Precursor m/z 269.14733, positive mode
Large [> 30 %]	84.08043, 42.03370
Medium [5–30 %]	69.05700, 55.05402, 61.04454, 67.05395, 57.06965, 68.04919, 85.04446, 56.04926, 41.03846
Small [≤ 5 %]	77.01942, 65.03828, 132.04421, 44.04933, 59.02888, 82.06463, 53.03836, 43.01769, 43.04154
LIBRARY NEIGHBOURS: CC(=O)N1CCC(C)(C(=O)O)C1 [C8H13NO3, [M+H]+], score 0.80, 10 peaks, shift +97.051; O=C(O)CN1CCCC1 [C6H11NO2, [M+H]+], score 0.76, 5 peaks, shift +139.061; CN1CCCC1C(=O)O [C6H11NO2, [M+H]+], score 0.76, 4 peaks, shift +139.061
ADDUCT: [M+H]+
NEUTRAL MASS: 268.1399
CANDIDATE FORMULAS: C11H19F3N2O2 (+0.7 ppm), C7H21N6O3P (-4.6 ppm), C14H18F2N2O (+5.0 ppm); 9 CHNOPSFCl formulas within 5 ppm
FORMULA: C11H19F3N2O2
FRAGMENTS: 84.08043 C5H10N+; 69.05700 C4H7N+; 67.05395 C5H7+; 55.05402 C4H7+; 42.03370 C2H4N+
RDBE: 2
GROUPS: alcohol, urea, trifluoromethyl
SMILES: CCC1(O)CN(C(=O)NC(C(C)C)C(F)(F)F)C1
INSTRUMENT: Orbitrap ID-X
COLLISION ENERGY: NCE 60
